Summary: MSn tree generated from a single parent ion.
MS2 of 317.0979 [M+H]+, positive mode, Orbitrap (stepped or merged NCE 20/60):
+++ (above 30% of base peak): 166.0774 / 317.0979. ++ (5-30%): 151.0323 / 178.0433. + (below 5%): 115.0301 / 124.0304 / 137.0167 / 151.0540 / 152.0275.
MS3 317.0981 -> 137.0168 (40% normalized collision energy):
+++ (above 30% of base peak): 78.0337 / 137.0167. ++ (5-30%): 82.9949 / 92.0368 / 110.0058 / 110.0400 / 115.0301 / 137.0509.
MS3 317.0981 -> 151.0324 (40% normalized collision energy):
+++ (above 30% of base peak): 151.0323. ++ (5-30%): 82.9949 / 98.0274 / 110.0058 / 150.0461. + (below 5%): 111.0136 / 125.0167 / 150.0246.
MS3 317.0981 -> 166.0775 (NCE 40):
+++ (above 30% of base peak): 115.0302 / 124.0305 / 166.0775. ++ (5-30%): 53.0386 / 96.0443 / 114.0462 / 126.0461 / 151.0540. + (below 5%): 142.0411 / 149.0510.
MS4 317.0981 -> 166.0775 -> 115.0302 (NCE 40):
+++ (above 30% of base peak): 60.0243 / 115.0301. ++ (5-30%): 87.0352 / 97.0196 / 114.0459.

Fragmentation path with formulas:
C14H14FN6S+ -(C8H9FN4)-> C6H5N2S+
C14H14FN6S+ -(C6H5N3S)-> C8H9FN3+
1. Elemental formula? C14H13FN6S
2. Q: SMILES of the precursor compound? Fc1cnc(N2CCN(c3nc4cnccc4s3)CC2)nc1
